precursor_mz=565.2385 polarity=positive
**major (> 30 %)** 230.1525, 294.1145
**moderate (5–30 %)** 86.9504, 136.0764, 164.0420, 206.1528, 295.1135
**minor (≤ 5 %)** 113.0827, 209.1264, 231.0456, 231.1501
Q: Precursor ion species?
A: [2M+Na]+
Q: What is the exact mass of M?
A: 271.1242
Q: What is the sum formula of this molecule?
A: C13H21NO3S
Q: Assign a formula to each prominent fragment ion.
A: 294.1145 C13H21NNaO3S+; 230.1525 C13H21NNaO+; 86.9504 NaO2S+
Q: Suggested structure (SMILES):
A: CN(C(=O)CC1CC2CCC1C2)C1CS(=O)(=O)C1
Q: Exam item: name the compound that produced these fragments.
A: 2-{bicyclo[2.2.1]heptan-2-yl}-N-(1,1-dioxo-1lambda6-thietan-3-yl)-N-methylacetamide
Q: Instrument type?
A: Bruker timsTOF Pro 2
Q: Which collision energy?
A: 60 eV
Q: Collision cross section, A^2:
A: 233.7
